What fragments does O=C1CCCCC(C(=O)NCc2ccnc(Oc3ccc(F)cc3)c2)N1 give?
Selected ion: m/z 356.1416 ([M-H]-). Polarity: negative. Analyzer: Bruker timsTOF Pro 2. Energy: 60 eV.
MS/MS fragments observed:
(188.052;6); (160.057;5); (111.026;100); (95.051;2)
Collision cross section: 192.8
